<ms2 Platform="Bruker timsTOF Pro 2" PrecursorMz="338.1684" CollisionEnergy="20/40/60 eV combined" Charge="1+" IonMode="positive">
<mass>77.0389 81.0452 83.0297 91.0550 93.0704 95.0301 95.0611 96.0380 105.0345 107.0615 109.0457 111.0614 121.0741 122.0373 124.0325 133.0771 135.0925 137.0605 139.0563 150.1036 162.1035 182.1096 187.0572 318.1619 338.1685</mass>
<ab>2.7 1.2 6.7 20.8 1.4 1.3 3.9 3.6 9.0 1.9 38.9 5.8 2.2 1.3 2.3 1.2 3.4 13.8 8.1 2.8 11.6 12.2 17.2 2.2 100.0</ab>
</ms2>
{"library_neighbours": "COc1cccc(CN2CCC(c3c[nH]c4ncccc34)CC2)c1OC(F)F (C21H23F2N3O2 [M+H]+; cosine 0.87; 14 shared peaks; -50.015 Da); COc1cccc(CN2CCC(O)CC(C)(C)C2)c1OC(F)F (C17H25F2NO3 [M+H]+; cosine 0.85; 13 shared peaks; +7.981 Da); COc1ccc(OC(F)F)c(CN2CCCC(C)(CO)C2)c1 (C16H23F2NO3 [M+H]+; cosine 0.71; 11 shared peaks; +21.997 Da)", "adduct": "[M+H]+", "candidate_formulas": "C20H23N3S (-0.4 ppm), C17H21F2N3O2 (+2.8 ppm), C17H24FN3OS (-3.8 ppm); 35 CHNOPSFCl formulas within 10 ppm", "formula": "C17H21F2N3O2", "smiles": "COc1cccc(CN2CCC(c3ccn[nH]3)CC2)c1OC(F)F"}
